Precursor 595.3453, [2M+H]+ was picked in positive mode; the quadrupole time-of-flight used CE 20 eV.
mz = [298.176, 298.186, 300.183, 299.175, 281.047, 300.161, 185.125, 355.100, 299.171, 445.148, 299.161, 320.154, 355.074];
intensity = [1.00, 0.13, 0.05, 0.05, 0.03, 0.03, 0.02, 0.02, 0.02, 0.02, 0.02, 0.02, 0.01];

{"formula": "C14H23N3O4", "rdbe": "5", "smiles": "CNC(=O)CC1(O)CCCN(C(=O)C2CN(C(C)=O)C2)C1"}
